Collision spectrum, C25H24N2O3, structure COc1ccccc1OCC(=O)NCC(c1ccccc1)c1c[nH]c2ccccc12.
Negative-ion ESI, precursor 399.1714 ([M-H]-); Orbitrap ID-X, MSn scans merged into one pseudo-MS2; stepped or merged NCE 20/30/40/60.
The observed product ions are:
HIGH (above 30% of base peak): m/z 107.037 122.061 [C7H8NO-] 180.066 [C9H10NO3-]
MID (5-30%): m/z 108.021 [C6H4O2-] 120.045 [C7H6NO-] 123.045 [C7H7O2-] 148.040 [C8H6NO2-] 149.024 [C8H5O3-] 399.169 [C25H23N2O3-]
LOW (below 5%): m/z 65.039 [C5H5-] 93.034 [C6H5O-] 118.029 [C7H4NO-] 121.029 [C7H5O2-] 134.024 [C7H4NO2-] 166.050 [C8H8NO3-] 205.089 220.076 [C15H10NO-]
